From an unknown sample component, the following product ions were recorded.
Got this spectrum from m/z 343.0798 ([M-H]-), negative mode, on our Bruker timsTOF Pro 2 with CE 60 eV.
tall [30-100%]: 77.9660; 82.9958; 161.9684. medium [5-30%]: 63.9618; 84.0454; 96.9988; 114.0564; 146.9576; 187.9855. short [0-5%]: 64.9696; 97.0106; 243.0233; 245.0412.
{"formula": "C14H20N2O4S2", "smiles": "C1(NS(=O)(=O)c2cccs2)CCN(C(=O)C2CCCO2)CC1"}
